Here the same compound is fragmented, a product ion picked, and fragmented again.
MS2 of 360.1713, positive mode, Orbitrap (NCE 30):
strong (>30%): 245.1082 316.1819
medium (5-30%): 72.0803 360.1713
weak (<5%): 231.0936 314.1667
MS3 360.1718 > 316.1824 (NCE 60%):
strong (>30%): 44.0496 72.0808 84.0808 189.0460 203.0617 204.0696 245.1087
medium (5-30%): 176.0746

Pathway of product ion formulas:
C19H23FN3O3+ -(CO2)-> C18H23FN3O+
Question: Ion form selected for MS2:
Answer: [M+H]+
Question: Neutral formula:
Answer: C19H22FN3O3
Question: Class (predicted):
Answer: Quinolines and derivatives / Quinoline carboxylic acids
Question: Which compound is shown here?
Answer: Enrofloxacin
Question: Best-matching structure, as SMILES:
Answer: CCN1CCN(c2cc3c(cc2F)c(=O)c(C(=O)O)cn3C2CC2)CC1
